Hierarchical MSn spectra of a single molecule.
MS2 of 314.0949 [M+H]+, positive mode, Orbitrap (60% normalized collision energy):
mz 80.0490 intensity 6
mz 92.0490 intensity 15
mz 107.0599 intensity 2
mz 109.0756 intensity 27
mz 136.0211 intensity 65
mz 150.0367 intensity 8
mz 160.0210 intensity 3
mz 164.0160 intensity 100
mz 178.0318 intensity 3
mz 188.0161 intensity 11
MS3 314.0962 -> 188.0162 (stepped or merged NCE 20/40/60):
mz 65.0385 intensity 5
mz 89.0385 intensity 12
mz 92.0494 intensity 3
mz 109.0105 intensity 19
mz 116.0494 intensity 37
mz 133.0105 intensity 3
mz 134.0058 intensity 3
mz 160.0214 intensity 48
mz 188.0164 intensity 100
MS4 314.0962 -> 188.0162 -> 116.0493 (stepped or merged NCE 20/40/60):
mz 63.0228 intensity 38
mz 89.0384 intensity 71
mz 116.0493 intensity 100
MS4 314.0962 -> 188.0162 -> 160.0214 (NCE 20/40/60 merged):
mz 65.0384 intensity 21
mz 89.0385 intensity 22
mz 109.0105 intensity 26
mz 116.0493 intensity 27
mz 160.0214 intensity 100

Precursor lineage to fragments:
C16H16N3O2S+ -(C6H10N2O)-> C10H6NOS+ -(C2OS)-> C8H6N+
C16H16N3O2S+ -(C6H10N2O)-> C10H6NOS+ -(CO)-> C9H6NS+
Formula: C16H15N3O2S
Smiles: O=C(CC1Sc2ccccc2NC1=O)NCc1cccnc1
